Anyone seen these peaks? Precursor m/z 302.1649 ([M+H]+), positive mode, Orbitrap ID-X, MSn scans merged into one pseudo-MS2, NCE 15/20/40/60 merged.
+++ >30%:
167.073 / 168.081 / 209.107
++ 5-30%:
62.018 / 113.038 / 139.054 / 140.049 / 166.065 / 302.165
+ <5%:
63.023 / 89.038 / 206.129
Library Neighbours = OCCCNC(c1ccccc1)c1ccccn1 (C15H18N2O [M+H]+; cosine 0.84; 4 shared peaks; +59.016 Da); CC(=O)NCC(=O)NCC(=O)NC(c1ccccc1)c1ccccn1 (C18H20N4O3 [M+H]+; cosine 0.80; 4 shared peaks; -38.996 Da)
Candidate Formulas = C10H17F2N9 (+0.4 ppm), C20H19N3 (-0.9 ppm), C9H24FN5O3S (-2.5 ppm), C10H25FN3O4P (+3.2 ppm), C7H18F3N9O (-3.4 ppm); 11 CHNOPSFCl formulas within 5 ppm
Formula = C20H19N3
Precursor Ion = C20H20N3+
Groups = aniline nitrogen; benzene ring
Smiles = CC(=NN(c1ccccc1)c1ccccc1)c1ccc(N)cc1
